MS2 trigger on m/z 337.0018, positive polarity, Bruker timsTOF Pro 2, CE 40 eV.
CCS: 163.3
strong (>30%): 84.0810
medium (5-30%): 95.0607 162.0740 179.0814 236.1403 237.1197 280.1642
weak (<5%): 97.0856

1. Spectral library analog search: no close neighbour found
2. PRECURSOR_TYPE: [M+H]+
3. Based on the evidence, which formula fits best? C11H14BrFN2O2S
4. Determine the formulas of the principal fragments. 84.0810 C5H10N+
5. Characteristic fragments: 84.0810 = tetrahydropyridinium (piperidine type)
6. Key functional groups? secondary amine, sulfonamide, benzene ring, piperidine, aryl fluoride, aryl bromide
7. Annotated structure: O=S(=O)(NC1CCNCC1)c1ccc(F)cc1Br
